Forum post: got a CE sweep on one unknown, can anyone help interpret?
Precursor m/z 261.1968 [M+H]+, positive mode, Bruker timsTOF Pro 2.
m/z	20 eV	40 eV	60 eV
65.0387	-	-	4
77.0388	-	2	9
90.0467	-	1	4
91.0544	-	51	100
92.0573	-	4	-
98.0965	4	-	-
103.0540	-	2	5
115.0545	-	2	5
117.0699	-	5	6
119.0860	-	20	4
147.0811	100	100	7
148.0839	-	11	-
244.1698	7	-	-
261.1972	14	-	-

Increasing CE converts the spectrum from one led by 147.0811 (C10H11O+) to one led by 91.0544 (C7H7+).
formula: C16H24N2O
smiles: CCCc1ccc(C(=O)N2CCC(N)CC2C)cc1
